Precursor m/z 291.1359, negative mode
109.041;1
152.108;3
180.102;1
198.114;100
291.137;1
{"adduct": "[M-H]-", "candidate_formulas": "C8H17F5N6 (-1.1 ppm), C15H20N2O4 (+3.0 ppm), C12H24N2O4S (-8.6 ppm), C15H23ClF2O (+9.0 ppm); 24 CHNOPSFCl formulas within 10 ppm", "formula": "C15H20N2O4", "groups": "carboxylic acid, amide, piperidine", "smiles": "O=C(O)C1CCC(C2CCN(C(=O)c3ccc[nH]3)CC2)O1", "instrument": "Bruker timsTOF Pro 2", "collision_energy": "40 eV", "ccs": "166.3"}
